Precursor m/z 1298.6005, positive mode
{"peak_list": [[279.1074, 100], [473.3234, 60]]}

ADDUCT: [M+NH4]+
NEUTRAL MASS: 1280.5673
FORMULA: C59H92O30
CLASS: Lipids and lipid-like molecules > Prenol lipids > Terpene glycosides
SMILES: CC1OC(OC(=O)C23CCC4(C)C(=CCC5C6(C)CC(O)C(OC7OC(C(=O)O)C(O)C(O)C7O)C(C)(C(=O)O)C6CCC54C)C2CC(C)(C)CC3O)C(OC2OC(C)C(O)C(OC3OCC(O)(CO)C3OC3OC(CO)C(O)C(O)C3O)C2O)C(O)C1O
INSTRUMENT: Orbitrap ID-X
COLLISION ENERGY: NCE 15
